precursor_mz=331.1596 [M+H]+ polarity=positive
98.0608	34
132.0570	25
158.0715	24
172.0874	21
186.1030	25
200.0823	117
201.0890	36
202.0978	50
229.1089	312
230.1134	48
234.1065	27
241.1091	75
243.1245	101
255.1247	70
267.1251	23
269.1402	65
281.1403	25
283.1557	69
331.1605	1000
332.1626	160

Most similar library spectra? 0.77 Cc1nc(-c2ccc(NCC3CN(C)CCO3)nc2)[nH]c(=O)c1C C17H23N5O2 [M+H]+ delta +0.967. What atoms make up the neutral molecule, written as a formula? C17H22N4OS. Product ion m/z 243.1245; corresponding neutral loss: C4H8S. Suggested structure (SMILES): CSCC1CCN(c2ccc(-c3nc(C)c(C)c(=O)[nH]3)cn2)C1. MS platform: Bruker timsTOF Pro 2. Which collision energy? 20/40/60 eV combined. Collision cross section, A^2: 186.9.
